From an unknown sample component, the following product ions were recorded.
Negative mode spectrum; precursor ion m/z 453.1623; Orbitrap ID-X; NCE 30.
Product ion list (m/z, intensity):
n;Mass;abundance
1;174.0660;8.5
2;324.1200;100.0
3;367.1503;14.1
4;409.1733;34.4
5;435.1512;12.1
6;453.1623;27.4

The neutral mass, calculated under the [M-H]- assumption, is 453.1623 + 1.0073 = 454.1696 Da.
127 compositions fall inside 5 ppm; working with C20H22N8O5 (-3.8 ppm; RDBE 14).
Here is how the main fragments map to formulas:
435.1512 C20H19N8O4-, loss of water (H2O)
409.1733 C19H21N8O3-, loss of carbon dioxide (CO2)
174.0660 C7H6N6-, loss of C13H15N2O5
Substructures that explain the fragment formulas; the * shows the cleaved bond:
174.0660 *Cc1cnc2nc(N)nc(N)c2n1
Identified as methotrexate (C20H22N8O5); SMILES: CN(Cc1cnc2nc(N)nc(N)c2n1)c1ccc(C(=O)NC(CCC(=O)O)C(=O)O)cc1
